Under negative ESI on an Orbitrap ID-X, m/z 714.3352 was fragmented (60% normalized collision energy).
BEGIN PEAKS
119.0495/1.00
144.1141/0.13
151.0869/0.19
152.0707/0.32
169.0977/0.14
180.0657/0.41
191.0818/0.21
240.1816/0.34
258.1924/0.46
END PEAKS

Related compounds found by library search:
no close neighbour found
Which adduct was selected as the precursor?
[M+Cl]-
What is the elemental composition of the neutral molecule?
C30H49N9O9
Write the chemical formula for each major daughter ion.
258.1924 C11H24N5O2-; 144.1141 C6H14N3O-; 119.0495 C8H7O-
Class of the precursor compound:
Amino acids, peptides, and analogues
Substructure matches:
carboxylic acid, amide, phenol, primary amine, guanidine, benzene ring
What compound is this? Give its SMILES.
CC(C)C(NC(=O)C(CC(=O)O)NC(=O)C(CCCCN)NC(=O)C(N)CCCN=C(N)N)C(=O)NC(Cc1ccc(O)cc1)C(=O)O
Exam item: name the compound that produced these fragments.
Thymopentin
